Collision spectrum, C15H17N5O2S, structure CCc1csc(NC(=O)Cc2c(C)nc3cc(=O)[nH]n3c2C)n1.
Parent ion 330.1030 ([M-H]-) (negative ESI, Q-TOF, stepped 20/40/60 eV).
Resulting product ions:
peaks <- data.frame(mz = c(330.1036, 202.0625, 176.0831, 127.0339, 121.0775, 147.0565, 174.0674, 97.9944),
  intensity = c(100, 51, 44, 28, 6, 4, 4, 3),
  label = c("C15H16N5O2S-", "C10H8N3O2-", "C9H10N3O-", "C5H7N2S-", NA, "C8H7N2O-", "C9H8N3O-", "C3H2N2S-"))
